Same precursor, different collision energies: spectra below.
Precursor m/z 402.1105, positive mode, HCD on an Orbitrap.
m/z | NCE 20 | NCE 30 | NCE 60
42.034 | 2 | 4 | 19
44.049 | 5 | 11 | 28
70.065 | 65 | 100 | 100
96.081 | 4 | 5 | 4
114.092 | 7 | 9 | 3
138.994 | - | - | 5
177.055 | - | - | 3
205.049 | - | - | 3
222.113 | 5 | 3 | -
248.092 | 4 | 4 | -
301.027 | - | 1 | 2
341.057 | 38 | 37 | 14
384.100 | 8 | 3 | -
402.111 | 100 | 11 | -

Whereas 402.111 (C21H21ClNO5+) is the most intense fragment under gentle conditions, 70.065 (C4H8N+) prevails under harsh ones.
Give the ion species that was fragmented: [M+H]+
Empirical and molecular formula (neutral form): C21H20ClNO5
Q: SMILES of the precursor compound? c1(C2CCN(C)CC2O)c(O)cc(O)c2c(=O)cc(-c3ccccc3Cl)oc12
Which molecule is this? Flavopiridol
